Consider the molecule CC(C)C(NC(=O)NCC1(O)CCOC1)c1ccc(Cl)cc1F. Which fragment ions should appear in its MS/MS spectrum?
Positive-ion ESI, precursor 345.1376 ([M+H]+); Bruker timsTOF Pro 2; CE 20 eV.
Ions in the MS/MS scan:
83.049 = 10 C5H7O+, 100.076 = 34 C5H10NO+, 118.087 = 100 C5H12NO2+, 143.007 = 4 C7H5ClF+, 143.082 = 6 C6H11N2O2+, 185.053 = 7 C10H11ClF+, 327.127 = 9 C16H21ClFN2O2+, 345.138 = 24 C16H23ClFN2O3+
Collision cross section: 179.8
